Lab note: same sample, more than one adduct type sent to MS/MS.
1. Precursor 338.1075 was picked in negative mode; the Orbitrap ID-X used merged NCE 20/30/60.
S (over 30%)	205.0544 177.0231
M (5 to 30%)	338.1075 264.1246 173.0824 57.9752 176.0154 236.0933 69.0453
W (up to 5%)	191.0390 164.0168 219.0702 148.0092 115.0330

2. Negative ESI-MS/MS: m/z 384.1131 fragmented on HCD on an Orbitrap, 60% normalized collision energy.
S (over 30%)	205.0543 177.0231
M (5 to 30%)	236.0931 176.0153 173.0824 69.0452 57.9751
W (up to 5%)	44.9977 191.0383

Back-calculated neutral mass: 339.1148 from 338.1075 as [M-H]-; 339.1149 from 384.1131 as [M+HCOO]-.
{"formula": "C17H17N5OS", "fragments": "from the [M+HCOO]- precursor, 57.9751 CNS-", "smiles": "CCn1c(SCC(=O)Nc2ccccc2)nnc1-c1cccnc1"}
